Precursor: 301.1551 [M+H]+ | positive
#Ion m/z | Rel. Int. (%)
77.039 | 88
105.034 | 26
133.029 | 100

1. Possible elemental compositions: C17H20N2O3 (+1.4 ppm), C12H20F4N2O2 (+5.8 ppm), C12H26FO5P (-7.9 ppm), C14H24N2O3S (-9.8 ppm); 33 CHNOPSFCl formulas within 10 ppm
2. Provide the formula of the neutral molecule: C17H20N2O3
3. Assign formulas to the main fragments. 133.029 C8H5O2+; 105.034 C7H5O+; 77.039 C6H5+
4. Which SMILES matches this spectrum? C#CCCN1CCN(C(=O)c2ccc3c(c2)COCO3)CC1
5. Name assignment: 1-(but-3-yn-1-yl)-4-(2,4-dihydro-1,3-benzodioxine-6-carbonyl)piperazine
6. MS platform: Bruker timsTOF Pro 2
7. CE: 60 eV
8. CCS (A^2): 176.3
